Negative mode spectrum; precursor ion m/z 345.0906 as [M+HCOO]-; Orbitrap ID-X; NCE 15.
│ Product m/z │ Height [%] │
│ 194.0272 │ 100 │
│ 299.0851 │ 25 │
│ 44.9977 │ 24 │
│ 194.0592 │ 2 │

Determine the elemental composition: C16H16N2O2S
Which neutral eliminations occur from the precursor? CH2O2 (formic acid from the adduct) to 299.0851
Please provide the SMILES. O=C(NCc1cccs1)C1CC(=O)N(c2ccccc2)C1
